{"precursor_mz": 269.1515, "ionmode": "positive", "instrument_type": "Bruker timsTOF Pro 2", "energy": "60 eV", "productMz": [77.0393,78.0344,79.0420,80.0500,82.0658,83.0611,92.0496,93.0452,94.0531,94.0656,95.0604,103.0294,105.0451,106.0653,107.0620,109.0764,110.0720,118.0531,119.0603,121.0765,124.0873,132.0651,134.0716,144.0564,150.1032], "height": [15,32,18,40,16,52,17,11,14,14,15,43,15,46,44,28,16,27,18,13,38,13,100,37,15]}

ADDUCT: [M+H]+
FORMULA: C14H16N6
SMILES: Cc1nn(C)c2c1CC(Nc1ncccc1C#N)CN2
